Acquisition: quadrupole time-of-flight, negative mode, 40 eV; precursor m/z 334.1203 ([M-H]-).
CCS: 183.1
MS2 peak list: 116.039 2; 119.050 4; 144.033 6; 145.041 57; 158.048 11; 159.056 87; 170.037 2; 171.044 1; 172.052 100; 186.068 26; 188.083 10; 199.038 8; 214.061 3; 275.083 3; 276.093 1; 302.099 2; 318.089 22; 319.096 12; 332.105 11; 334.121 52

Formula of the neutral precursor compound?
C19H17N3O3
Compound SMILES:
CN(Cc1nc2ccccc2c(=O)[nH]1)C(=O)c1ccc2c(c1)COC2
